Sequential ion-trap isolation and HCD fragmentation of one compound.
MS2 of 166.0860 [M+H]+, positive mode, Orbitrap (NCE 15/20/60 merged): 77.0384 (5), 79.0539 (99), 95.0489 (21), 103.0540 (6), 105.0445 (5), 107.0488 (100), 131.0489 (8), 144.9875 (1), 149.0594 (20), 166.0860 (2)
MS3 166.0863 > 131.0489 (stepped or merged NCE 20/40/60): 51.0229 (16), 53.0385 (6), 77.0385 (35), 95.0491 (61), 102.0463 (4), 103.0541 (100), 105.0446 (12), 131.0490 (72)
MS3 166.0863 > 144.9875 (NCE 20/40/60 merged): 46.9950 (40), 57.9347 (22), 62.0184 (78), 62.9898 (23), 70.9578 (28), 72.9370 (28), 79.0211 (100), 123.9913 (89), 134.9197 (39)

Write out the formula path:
C9H12NO2+ -(H5NO)-> C9H7O+
FORMULA: C9H11NO2
SMILES: NC(CC(=O)O)c1ccccc1
